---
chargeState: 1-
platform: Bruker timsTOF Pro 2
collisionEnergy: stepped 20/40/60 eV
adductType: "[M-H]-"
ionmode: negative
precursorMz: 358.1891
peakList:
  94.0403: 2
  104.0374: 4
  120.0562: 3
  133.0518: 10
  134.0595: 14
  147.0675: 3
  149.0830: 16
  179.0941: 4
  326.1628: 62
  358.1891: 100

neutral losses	CH4O (methanol) to 326.1628
formula	C18H25N5O3
groups	amide; methoxy; tertiary amine; benzene ring; pyrrolidine
smiles	COCc1ccccc1CNC(=O)CN1CC(OC)C(c2c[nH]nn2)C1
